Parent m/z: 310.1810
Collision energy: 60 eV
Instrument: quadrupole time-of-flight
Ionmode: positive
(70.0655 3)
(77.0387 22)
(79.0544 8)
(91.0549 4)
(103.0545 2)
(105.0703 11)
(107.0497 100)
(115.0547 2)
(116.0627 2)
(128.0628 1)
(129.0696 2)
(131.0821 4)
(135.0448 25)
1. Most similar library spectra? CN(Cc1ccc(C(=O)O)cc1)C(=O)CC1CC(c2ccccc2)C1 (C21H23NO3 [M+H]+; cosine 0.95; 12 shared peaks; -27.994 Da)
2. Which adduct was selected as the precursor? [M+H]+
3. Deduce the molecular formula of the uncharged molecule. C20H23NO2
4. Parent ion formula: C20H24NO2+
5. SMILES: Cc1ccc(CC2CCCN2Cc2ccc(C(=O)O)cc2)cc1
6. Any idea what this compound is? 4-({2-[(4-methylphenyl)methyl]pyrrolidin-1-yl}methyl)benzoic acid
